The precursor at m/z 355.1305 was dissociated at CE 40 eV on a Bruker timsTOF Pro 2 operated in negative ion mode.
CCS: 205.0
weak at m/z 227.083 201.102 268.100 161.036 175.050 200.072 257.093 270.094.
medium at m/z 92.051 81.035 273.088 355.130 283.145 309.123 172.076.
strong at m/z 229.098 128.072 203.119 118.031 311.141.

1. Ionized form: [M-H]-
2. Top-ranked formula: C19H20N2O5
3. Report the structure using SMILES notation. Cc1ccc(C(=O)Nc2ccc(C(=O)N3CCC(C(=O)O)CC3)cc2)o1
